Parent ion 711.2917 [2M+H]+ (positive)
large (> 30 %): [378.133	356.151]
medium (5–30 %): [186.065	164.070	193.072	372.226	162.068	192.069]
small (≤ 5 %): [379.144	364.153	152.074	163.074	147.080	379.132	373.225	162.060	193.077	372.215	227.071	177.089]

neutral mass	355.1420
formula	C20H21NO5
smiles	CC=Cc1ccc(OCC(=O)Nc2ccc3c(c2)OCCO3)c(OC)c1
instrument	Bruker timsTOF Pro 2
collision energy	20/40/60 eV combined
ccs	275.4
